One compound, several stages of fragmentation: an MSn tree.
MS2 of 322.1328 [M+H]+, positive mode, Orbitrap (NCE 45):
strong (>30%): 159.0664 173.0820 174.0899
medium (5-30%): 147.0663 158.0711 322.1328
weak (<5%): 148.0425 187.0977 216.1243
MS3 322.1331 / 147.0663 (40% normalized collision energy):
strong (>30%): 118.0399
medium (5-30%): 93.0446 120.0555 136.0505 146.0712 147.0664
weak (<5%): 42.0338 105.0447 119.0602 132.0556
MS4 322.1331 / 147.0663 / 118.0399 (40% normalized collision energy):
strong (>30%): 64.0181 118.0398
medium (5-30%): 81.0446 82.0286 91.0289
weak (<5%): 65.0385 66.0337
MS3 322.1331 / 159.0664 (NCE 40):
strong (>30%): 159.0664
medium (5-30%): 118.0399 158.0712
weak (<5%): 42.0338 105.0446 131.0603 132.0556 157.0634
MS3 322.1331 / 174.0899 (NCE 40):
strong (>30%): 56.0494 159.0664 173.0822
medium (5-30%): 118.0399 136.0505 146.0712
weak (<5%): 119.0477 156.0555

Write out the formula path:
C14H20N5O2S+, minus C7H13NO2S gives C7H7N4+, minus CH3N gives C6H4N3+
C14H20N5O2S+, minus C6H13NO2S gives C8H7N4+
C14H20N5O2S+, minus C5H10NO2S gives C9H10N4+
So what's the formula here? C14H19N5O2S. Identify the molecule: N-methyl-N-[(1-{7H-pyrrolo[2,3-d]pyrimidin-4-yl}azetidin-3-yl)methyl]cyclopropanesulfonamide. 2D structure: CN(CC1CN(c2ncnc3[nH]ccc23)C1)S(=O)(=O)C1CC1.
